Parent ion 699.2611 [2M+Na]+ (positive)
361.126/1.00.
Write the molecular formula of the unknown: C16H17F3N4O. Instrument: Bruker timsTOF Pro 2. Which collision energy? 20 eV. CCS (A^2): 251.5.
